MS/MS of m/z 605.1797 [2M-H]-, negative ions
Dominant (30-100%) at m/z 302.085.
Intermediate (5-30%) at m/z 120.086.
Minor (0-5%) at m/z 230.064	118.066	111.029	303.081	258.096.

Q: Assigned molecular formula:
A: C16H17NO3S
Q: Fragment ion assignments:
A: 302.085 C16H16NO3S-; 230.064 C13H12NOS-; 118.066 C8H8N-
Q: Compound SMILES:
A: O=C(O)CCc1ccc(NC(=O)CCc2cccs2)cc1
Q: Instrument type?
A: Bruker timsTOF Pro 2
Q: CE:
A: 20/40/60 eV combined
Q: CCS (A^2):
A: 234.7
